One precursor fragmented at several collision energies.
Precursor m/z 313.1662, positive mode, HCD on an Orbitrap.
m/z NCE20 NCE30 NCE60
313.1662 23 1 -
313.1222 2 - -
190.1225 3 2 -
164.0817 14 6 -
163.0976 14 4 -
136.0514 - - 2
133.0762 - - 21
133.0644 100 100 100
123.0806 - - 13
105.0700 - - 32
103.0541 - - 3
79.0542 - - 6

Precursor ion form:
[M+H]+
Fragment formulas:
164.0817 C8H10N3O+; 163.0976 C8H11N4+; 133.0644 C9H9O+; 105.0700 C8H9+
Q: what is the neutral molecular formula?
C17H20N4O2
Connectivity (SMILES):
Cc1ccc(C(=O)NCCCNC(=O)c2cnccn2)cc1C
